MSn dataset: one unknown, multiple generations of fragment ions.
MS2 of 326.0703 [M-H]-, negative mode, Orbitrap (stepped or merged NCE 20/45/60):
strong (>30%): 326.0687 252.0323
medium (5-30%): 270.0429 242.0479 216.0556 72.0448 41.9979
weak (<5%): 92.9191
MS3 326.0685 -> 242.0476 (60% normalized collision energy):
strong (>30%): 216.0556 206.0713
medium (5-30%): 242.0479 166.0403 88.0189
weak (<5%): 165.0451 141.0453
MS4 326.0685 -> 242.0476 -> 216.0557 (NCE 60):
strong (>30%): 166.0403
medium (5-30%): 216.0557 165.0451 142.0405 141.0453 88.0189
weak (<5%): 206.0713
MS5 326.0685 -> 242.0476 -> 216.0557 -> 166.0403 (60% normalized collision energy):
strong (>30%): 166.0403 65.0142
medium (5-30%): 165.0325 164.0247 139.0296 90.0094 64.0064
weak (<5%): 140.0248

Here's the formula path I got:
C17H13ClN3O2- -(C4H4O2)-> C13H9ClN3-
Question: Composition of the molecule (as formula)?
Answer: C17H14ClN3O2
Question: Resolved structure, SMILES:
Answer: CCC(=O)Nc1ccccc1-c1nc2cc(Cl)ccc2[nH]c1=O
